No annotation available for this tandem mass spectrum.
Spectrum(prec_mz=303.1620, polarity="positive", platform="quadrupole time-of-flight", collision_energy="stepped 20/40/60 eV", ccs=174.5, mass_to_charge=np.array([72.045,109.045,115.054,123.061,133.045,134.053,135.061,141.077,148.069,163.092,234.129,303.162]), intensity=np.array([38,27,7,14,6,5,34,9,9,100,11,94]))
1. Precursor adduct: [M+H]+
2. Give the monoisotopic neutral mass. 302.1543
3. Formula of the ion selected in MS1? C16H20FN4O+
4. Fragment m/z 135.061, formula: C9H8F+
5. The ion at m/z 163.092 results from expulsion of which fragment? C5H8N4O
6. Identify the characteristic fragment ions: 109.045 = fluorobenzyl
7. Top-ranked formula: C16H19FN4O
8. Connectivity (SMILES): CC1CCc2c(F)cccc2C1NC(=O)CCn1cncn1
